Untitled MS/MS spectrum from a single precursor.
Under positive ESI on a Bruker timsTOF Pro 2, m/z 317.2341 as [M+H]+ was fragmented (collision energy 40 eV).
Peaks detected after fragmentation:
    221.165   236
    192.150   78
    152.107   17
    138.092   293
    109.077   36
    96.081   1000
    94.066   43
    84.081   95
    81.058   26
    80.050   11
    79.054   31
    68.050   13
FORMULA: C18H28N4O
SMILES: Cc1cc(C)n(CC2CCCN2Cc2ncc(C(C)(C)C)o2)n1
NAME: 5-tert-butyl-2-({2-[(3,5-dimethyl-1H-pyrazol-1-yl)methyl]pyrrolidin-1-yl}methyl)-1,3-oxazole
